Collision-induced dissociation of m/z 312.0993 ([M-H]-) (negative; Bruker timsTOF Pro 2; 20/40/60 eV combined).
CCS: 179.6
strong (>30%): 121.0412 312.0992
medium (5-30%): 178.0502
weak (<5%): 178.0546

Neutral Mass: 313.1063
Candidate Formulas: C16H15N3O4 (+1.0 ppm), C17H11N7 (-3.2 ppm), C11H24ClN3OS2 (+5.3 ppm), C9H12FN9O3 (+5.9 ppm); 45 CHNOPSFCl formulas within 10 ppm
Formula: C16H15N3O4
Precursor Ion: C16H14N3O4-
Groups: ester, amide, methoxy, benzene ring, pyrimidine
Smiles: c1cc(C(=O)N2CCc3nc[nH]c(=O)c3C2)ccc1C(=O)OC
Name: methyl 4-{4-oxo-3H,4H,5H,6H,7H,8H-pyrido[4,3-d]pyrimidine-6-carbonyl}benzoate
